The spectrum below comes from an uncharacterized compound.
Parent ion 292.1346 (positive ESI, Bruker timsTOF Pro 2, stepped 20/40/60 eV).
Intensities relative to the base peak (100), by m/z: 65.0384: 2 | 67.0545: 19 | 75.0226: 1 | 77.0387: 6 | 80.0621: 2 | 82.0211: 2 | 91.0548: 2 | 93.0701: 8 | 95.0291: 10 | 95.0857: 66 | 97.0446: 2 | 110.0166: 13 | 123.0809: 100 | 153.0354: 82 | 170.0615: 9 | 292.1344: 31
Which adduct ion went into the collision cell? [M+H-NH3]+. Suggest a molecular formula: C16H21FN2O3. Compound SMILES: COc1ccc(C(=O)NC2CCCCCC2C(N)=O)c(F)c1. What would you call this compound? 2-(2-fluoro-4-methoxybenzamido)cycloheptane-1-carboxamide.
